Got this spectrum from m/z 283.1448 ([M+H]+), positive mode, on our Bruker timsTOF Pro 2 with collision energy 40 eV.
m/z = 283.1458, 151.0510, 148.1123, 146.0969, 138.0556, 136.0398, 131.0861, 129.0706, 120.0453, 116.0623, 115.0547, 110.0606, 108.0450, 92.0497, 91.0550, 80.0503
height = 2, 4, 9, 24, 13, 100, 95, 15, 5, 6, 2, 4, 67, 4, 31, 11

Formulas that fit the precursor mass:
C10H18N8S (0.0 ppm), C17H18N2O2 (+2.5 ppm), C7H19FN8OS (-4.0 ppm), C16H23ClO2 (-4.0 ppm), C12H24FO4P (-7.4 ppm); 22 CHNOPSFCl formulas within 10 ppm
What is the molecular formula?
C17H18N2O2
Report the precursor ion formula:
C17H19N2O2+
Single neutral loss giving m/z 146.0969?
C7H7NO2
Structural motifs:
amide, benzene ring, pyridine, pyrrolidine
Structure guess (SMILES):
Cc1cc(=O)[nH]cc1C(=O)N1CCCC1c1ccccc1
